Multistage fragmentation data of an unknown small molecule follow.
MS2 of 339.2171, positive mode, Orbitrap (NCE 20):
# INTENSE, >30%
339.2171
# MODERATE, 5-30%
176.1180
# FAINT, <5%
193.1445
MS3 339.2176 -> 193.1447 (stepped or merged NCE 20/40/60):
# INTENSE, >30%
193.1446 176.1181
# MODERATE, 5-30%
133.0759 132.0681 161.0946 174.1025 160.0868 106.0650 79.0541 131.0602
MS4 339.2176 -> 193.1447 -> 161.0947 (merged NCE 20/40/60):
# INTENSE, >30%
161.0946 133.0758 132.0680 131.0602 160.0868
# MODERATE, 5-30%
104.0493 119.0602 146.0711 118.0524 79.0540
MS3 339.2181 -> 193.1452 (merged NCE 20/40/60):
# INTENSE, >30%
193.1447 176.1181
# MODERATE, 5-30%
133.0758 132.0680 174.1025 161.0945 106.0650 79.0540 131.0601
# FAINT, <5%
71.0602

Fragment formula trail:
C20H27N4O+ -(C10H10O)-> C10H17N4+ -(CH6N)-> C9H11N3+
Adduct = [M+H]+
Formula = C20H26N4O
Smiles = CCC(C(=O)NC1CCc2nc(N(C)C)ncc2C1)c1ccccc1
